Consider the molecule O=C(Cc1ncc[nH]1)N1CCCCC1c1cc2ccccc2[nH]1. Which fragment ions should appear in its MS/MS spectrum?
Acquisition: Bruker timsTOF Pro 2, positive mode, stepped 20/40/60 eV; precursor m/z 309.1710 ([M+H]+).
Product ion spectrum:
S (above 30% of base peak): 81.0455 109.0403 156.0815 178.0986 184.1129 201.1392 309.1719
M (5-30%): 128.0626 129.0705 130.0663 132.0816 143.0742 154.0658 168.0817 169.0883 192.1138
CCS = 169.4
